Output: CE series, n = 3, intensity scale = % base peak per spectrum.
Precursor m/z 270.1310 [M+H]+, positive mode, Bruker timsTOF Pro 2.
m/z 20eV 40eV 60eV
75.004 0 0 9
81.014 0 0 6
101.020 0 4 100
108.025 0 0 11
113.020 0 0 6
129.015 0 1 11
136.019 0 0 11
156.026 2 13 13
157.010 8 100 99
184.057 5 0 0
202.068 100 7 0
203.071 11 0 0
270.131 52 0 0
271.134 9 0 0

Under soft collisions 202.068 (C9H10F2NO2+) leads; under hard collisions 101.020 (C5H3F2+) leads.
Formula	C14H17F2NO2
Smiles	c1c(F)cc(F)c(C(=O)N(CC)C2CCCC2)c1O
Name	N-cyclopentyl-N-ethyl-2,4-difluoro-6-hydroxybenzamide
